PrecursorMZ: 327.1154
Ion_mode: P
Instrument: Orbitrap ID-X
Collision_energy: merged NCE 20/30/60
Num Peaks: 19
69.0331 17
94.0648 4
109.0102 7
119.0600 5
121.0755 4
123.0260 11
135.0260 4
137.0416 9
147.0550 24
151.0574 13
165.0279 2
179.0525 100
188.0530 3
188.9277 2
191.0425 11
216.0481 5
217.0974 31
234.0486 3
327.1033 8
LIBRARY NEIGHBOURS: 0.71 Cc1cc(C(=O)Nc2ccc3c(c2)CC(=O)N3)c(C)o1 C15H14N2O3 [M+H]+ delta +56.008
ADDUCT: [M+H]+
FORMULA: C18H18N2O2S
PRECURSOR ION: C18H19N2O2S+
GROUPS: amide; lactam; thioether; benzene ring
SMILES: O=C1CN(C(=O)CCCSc2ccccc2)c2ccccc2N1
